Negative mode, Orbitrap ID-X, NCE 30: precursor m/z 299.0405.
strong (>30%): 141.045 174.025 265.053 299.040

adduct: [M-H]-
precursor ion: C16H12ClN2S-
formula: C16H13ClN2S
groups: benzene ring, indole, aryl chloride
smiles: NC(=S)c1cn(Cc2ccc(Cl)cc2)c2ccccc12
